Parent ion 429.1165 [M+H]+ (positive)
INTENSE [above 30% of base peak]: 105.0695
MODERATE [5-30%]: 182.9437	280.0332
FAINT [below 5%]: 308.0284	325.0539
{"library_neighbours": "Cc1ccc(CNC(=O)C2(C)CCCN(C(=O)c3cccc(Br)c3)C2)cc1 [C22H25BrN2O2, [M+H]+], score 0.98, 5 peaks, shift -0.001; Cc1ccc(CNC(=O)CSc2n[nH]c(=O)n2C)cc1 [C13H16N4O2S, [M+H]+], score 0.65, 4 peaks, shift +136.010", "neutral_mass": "428.1099", "formula": "C22H25BrN2O2", "fragments": "280.0332 C13H15BrNO+; 182.9437 C7H4BrO+; 105.0695 C8H9+", "groups": "amide; benzene ring; piperidine; aryl bromide", "smiles": "Cc1ccccc1CNC(=O)C1(C)CCCN(C(=O)c2ccccc2Br)C1", "instrument": "Orbitrap ID-X", "collision_energy": "30% (normalized)"}
